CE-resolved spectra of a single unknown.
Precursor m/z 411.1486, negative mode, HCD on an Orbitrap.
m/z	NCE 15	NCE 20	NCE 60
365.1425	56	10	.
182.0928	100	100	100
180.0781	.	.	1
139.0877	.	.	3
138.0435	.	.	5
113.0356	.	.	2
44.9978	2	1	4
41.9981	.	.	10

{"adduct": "[M+HCOO]-", "fragments": "365.1425 C17H19F2N4O3-, 182.0928 C8H12N3O2-, 41.9981 CNO-", "formula": "C17H20F2N4O3", "smiles": "CC(NC(=O)N1CCC2(CC1)NC(=O)N(C)C2=O)c1cccc(F)c1F"}
